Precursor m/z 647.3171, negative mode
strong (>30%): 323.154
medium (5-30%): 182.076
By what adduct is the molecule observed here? [2M-H]-. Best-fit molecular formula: C15H24N4O2S. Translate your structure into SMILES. O=C(Nc1nnc(C2CCCCC2)s1)NC1CCC(O)CC1. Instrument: Bruker timsTOF Pro 2. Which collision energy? 40 eV. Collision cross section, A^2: 274.8.
